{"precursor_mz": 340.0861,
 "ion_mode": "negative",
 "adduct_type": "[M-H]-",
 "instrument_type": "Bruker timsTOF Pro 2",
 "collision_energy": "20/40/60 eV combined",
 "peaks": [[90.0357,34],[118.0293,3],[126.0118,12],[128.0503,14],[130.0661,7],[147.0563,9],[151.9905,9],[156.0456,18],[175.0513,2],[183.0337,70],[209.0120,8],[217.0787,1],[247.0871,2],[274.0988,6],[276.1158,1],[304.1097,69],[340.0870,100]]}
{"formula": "C18H16ClN3O2", "fragments": "304.1097 C18H14N3O2-, 183.0337 C8H8ClN2O-, 156.0456 C10H6NO-, 128.0503 C9H6N-, 90.0357 C6H4N-", "smiles": "c1(Cl)ccc(C(=O)NC)cc1NC(=O)Cc1c[nH]c2ccccc12"}
